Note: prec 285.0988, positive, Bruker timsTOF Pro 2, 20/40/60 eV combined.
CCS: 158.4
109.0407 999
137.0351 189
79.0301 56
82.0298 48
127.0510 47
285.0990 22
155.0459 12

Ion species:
[M+H]+
Neutral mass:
284.0909
Which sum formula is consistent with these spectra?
C14H12N4O3
Precursor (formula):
C14H13N4O3+
Assign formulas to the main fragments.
109.0407 C5H5N2O+; 79.0301 C4H3N2+
Can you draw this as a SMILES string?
COc1cncc(-c2nc(-c3ccccc3OC)no2)n1
